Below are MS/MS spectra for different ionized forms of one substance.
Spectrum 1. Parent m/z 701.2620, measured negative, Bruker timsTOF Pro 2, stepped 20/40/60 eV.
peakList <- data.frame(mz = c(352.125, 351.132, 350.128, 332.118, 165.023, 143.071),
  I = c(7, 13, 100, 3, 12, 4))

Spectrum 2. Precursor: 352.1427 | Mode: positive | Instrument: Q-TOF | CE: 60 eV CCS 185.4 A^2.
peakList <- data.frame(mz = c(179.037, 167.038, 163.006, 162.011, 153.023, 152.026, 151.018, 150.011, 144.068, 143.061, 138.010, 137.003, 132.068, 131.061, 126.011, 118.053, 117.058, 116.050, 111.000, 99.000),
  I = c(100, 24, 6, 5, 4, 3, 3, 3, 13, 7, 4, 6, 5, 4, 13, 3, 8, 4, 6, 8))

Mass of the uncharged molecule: 351.1346 from 701.2620 as [2M-H]-, 351.1354 from 352.1427 as [M+H]+.
{"formula": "C17H22ClN3O3", "fragments": "from the [M+H]+ precursor, 179.037 C9H8ClN2+; 167.038 C8H8ClN2+; 144.068 C9H8N2+; 143.061 C9H7N2+; 117.058 C8H7N+", "smiles": "Cn1c(CNCC(C(=O)O)C2CCOCC2)nc2ccc(Cl)cc21"}
